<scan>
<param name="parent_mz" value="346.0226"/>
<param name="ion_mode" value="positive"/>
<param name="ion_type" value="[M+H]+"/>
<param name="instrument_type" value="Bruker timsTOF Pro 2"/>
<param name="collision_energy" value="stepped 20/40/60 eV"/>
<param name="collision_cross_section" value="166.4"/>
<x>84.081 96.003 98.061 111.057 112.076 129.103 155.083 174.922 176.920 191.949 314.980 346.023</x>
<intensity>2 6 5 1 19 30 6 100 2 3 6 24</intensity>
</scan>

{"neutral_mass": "345.0147", "formula": "C12H16BrN3O2S", "fragments": "314.980 C11H12BrN2O2S+, 174.922 C5H4BrS+, 129.103 C6H13N2O+, 112.076 C6H10NO+, 96.003 C5H4S+", "neutral_losses": "CH5N (methylamine) to 314.980", "diagnostic_ions": "84.081 = tetrahydropyridinium (piperidine type)", "groups": "lactam; urea; thiophene; aryl bromide", "smiles": "CN1CC(NC(=O)NCc2ccsc2Br)CCC1=O", "name": "3-[(2-bromothiophen-3-yl)methyl]-1-(1-methyl-6-oxopiperidin-3-yl)urea"}
